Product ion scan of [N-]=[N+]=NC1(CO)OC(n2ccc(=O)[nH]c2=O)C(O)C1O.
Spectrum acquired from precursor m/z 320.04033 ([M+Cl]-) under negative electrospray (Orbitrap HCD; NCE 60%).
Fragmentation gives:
41.99813   100 (CNO-)
66.03457   6
82.02937   21
110.02437   28 (C5H4NO2-)
111.01959   64 (C4H3N2O2-)
